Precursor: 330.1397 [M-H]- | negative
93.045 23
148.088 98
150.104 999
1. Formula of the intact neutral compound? C16H21N5OS
2. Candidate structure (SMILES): N(C(=O)N1CCC(c2ncc[nH]2)CC1)c1nc(C2CCC2)cs1
3. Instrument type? Bruker timsTOF Pro 2
4. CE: 40 eV
5. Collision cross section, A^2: 182.9
